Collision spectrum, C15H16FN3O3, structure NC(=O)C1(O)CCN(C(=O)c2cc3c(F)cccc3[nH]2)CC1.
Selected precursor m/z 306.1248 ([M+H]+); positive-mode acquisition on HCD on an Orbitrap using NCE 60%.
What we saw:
Strong (above 30% of base peak) at m/z 98.0598 [C5H8NO+],100.0755 [C5H10NO+],107.0290,162.0347 [C9H5FNO+].
Medium (5-30%) at m/z 42.0338 [C2H4N+],71.0490 [C4H7O+],82.0649 [C5H8N+],83.0489 [C5H7O+],110.0598 [C6H8NO+],128.0704 [C6H10NO2+],134.0398 [C8H5FN+],145.0970 [C6H13N2O2+],152.0504.
Weak (below 5%) at m/z 55.0541 [C4H7+],127.0864 [C6H11N2O+],167.0376.
